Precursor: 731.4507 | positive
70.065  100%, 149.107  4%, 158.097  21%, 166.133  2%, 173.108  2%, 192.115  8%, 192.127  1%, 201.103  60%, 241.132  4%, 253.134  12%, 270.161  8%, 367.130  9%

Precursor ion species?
[2M+H]+
Calculate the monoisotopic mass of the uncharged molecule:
365.2216
So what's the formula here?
C21H27N5O
Product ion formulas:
201.103 C12H13N2O+; 158.097 C11H12N+; 70.065 C4H8N+
Functional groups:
urea; benzene ring; indole; pyrrolidine; pyrazole
Any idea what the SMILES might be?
Cc1n[nH]c(C)c1C1CCCN1C(=O)NCCc1c[nH]c2c(C)cccc12
Q: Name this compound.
2-(3,5-dimethyl-1H-pyrazol-4-yl)-N-[2-(7-methyl-1H-indol-3-yl)ethyl]pyrrolidine-1-carboxamide
Instrument:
Bruker timsTOF Pro 2
Which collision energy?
60 eV
Collision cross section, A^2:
263.4
